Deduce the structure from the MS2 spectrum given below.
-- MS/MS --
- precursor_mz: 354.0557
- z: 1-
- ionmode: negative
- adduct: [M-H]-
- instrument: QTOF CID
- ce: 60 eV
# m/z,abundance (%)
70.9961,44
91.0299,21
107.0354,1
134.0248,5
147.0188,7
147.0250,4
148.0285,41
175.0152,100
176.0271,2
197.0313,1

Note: [M-H]- assumed; M = 354.0557 + 1.0073 = 355.0630 Da.
Candidates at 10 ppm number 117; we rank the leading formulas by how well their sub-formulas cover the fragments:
C15H7F2N7O2 +0.1 ppm, 100%
C17H13N3O4S +0.8 ppm, 100%
C10H13N9O2S2 -1.1 ppm, 100%
C10H10F5N7S -2.5 ppm, 100%
C12H8F3N7O3 -3.1 ppm, 100%
Fragments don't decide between C17H13N3O4S and C15H7F2N7O2 here. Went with C17H13N3O4S (+0.8 ppm, RDBE 13).
MS2 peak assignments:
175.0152 C8H3N2O3-, loss of C9H9NOS
148.0285 C7H4N2O2-, loss of C10H8NO2S
147.0188 C7H3N2O2-, loss of C10H9NO2S
134.0248 C7H4NO2-, loss of C10H8N2O2S
Assigned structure Cc1ccc(-c2nc(C)c(C(=O)Nc3ccc4oc(=O)[nH]c4c3)s2)o1; molecular formula C17H13N3O4S.
